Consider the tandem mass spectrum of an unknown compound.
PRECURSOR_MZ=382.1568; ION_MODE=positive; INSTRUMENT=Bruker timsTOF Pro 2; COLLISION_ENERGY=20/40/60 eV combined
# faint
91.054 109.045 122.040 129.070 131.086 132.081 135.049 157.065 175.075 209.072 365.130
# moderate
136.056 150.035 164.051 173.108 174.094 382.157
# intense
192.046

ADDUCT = [M+H]+
FORMULA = C21H20FN3O3
RDBE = 13
SMILES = O=C1CCc2cc(C(=O)NC3CCC(=O)NC3c3ccccc3)c(F)cc2N1
